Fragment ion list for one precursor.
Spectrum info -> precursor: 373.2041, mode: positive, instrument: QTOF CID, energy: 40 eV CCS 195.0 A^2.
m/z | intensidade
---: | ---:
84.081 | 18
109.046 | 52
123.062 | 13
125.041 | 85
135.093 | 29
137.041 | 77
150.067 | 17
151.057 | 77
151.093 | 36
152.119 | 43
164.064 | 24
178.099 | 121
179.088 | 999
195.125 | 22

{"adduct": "[M+H]+", "diagnostic_ions": "109.046 = fluorobenzyl", "formula": "C20H25FN4O2", "smiles": "CC1(C)CC(NC(=O)N2CCC(c3cn[nH]c3)CC2)c2ccc(F)cc2O1"}
